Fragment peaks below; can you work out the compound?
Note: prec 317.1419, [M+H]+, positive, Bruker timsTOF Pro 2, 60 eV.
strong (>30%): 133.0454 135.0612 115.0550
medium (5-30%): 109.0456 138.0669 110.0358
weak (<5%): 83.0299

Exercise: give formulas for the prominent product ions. 135.0612 C9H8F+; 133.0454 C9H6F+; 109.0456 C7H6F+. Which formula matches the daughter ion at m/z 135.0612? C9H8F+. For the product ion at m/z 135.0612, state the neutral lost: C7H10N4O2. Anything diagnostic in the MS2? 109.0456 = fluorobenzyl. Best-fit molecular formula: C16H17FN4O2. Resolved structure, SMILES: CCn1cc(NC(=O)C2CCc3cc(F)ccc32)c(C(N)=O)n1.
